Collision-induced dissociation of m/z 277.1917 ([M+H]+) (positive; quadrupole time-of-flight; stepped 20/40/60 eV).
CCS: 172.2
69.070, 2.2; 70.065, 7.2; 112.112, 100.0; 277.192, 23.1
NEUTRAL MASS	276.1838
FORMULA	C16H24N2O2
FRAGMENTS	112.112 C7H14N+, 70.065 C4H8N+
SMILES	COc1ccccc1NC(=O)CCN1CCC(C)CC1
